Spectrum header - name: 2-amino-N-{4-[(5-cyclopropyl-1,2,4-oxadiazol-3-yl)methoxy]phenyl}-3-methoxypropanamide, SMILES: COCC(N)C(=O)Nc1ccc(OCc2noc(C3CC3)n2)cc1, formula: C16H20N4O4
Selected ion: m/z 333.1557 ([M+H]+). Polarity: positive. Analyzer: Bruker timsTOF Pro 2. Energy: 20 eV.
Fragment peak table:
MZ = 333.1566; 272.1039; 265.1303; 248.1031; 232.1090; 218.0927; 204.0773; 192.0780; 165.0771; 164.0825; 147.0562; 125.0717; 123.0560; 74.0609
int = 0.16; 0.03; 0.02; 0.04; 0.68; 0.02; 0.05; 0.04; 0.09; 0.46; 0.02; 0.02; 0.05; 1.00
assignment = C16H21N4O4+; C14H14N3O3+; C12H17N4O3+; C12H14N3O3+; C12H14N3O2+; C11H12N3O2+; C10H10N3O2+; C9H10N3O2+; -; C8H10N3O+; C8H7N2O+; C6H9N2O+; C6H7N2O+; C3H8NO+
Ion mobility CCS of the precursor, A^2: 188.3
